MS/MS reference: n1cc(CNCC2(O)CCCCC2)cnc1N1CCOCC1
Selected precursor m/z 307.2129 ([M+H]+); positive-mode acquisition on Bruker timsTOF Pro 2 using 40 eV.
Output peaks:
mz,intensity
70.065,22
80.049,29
85.053,22
86.060,166
94.066,38
96.065,27
110.096,26
122.074,27
136.085,24
151.089,28
153.102,38
166.098,40
178.097,321
178.102,53
180.113,999
CCS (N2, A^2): 180.6
